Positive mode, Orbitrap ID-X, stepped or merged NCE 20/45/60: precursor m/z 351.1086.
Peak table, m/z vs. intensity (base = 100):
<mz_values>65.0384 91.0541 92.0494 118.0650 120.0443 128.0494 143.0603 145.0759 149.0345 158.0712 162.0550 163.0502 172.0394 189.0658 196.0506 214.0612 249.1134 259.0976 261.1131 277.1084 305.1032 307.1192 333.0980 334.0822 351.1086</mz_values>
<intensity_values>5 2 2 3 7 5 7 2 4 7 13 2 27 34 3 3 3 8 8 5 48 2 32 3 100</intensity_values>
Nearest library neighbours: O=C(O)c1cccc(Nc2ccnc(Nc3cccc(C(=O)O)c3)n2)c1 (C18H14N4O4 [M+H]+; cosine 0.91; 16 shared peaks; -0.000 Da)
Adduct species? [M+H]+
Assigned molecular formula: C18H14N4O4
Deduce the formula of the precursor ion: C18H15N4O4+
Which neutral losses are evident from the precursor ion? H2O (water) to 333.0980, CH2O2 (formic acid (or H2O + CO)) to 305.1032
What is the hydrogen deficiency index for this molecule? 14
Please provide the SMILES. O=C(O)c1ccc(Nc2ccnc(Nc3cccc(C(=O)O)c3)n2)cc1
